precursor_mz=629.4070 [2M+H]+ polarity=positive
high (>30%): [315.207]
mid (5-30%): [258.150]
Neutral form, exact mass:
314.1994
Empirical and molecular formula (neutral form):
C19H26N2O2
What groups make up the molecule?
amide; benzene ring
Assigned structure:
CC1(C)CCCC(C(=O)Nc2ccc(C(=O)NC3CC3)cc2)C1
Instrument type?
Bruker timsTOF Pro 2
Collision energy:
20 eV
CCS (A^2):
268.2
